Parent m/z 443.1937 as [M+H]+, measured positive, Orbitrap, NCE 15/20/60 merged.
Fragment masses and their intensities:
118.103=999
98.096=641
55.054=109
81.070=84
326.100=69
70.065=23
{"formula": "C25H25F3N2O2", "groups": "carboxylic acid, tertiary amine, benzene ring, indole, aryl fluoride", "smiles": "C1(C)Cc2c([nH]c3ccccc23)C(c2c(F)cc(C=CC(=O)O)cc2F)N1CC(C)(C)F"}
